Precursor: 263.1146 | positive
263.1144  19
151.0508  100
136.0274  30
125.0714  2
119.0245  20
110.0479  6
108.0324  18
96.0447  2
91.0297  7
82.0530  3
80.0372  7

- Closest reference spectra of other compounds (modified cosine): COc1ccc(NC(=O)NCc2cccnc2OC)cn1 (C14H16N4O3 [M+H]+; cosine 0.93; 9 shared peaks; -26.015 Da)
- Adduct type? [M+H]+
- Monoisotopic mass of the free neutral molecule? 262.1066
- So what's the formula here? C12H14N4O3
- Major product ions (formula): 151.0508 C7H7N2O2+; 136.0274 C6H4N2O2+; 119.0245 C6H3N2O+
- Candidate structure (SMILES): c1c(C)noc1CNC(=O)Nc1ccc(OC)nc1
- Instrument: Bruker timsTOF Pro 2
- Which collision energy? 20/40/60 eV combined
- Collision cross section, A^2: 161.1
